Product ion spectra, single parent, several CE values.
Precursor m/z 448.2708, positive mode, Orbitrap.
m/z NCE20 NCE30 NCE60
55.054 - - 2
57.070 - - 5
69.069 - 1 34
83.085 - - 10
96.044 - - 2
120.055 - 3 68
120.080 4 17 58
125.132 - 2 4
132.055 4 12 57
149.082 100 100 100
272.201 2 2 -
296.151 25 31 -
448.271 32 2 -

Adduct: [M+H]+
Fragments: 296.151 C16H18N5O+; 149.082 C7H9N4+; 132.055 C7H6N3+; 120.080 C8H10N+; 120.055 C6H6N3+; 83.085 C6H11+; 69.069 C5H9+
Formula: C26H33N5O2
Smiles: CC(C)C1CCC(C(=O)NC(Cc2ccccc2)C(=O)NCc2nnc3ccccn23)CC1
